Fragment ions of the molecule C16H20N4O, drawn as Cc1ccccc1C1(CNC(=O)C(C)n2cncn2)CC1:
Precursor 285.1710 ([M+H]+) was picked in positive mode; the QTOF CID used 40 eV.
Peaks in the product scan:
162.1288/14
145.1018/40
143.0865/19
130.0785/14
128.0630/14
117.0707/100
115.0550/23
105.0708/17
Collision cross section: 167.6
